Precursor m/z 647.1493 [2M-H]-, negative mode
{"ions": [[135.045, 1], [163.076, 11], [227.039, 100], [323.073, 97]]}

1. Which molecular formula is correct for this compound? C14H16N2O5S
2. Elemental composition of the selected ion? C28H31N4O10S2-
3. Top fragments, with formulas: 227.039 C10H11O4S-; 163.076 C10H11O2-
4. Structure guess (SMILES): C(=O)(O)c1ccc(C(C)C)c(S(=O)(=O)Nc2cnoc2C)c1
5. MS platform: Bruker timsTOF Pro 2
6. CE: stepped 20/40/60 eV
7. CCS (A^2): 236.2
